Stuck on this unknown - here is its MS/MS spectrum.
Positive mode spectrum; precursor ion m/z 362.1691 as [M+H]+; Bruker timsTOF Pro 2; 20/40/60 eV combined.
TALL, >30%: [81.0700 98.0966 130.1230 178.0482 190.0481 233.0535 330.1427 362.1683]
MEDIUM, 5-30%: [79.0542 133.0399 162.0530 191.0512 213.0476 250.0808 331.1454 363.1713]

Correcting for [M+H]+, the parent compound comes out at 362.1691 - 1.0073 = 361.1618 Da.
Accurate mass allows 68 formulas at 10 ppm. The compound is C16H22F3N3O3 (+1.4 ppm, 6 rings plus double bonds).
The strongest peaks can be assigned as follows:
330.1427 C15H19F3N3O2+, loss of methanol (CH4O)
233.0535 C9H8F3N2O2+, loss of C7H15NO
190.0481 C8H7F3NO+, loss of C8H16N2O2
178.0482 C7H7F3NO+, loss of C9H16N2O2
81.0700 C6H9+, loss of C10H14F3N3O3
Formula C16H22F3N3O3 - structure COC1CCC(NC(=O)NCc2ccc(OCC(F)(F)F)nc2)CC1.
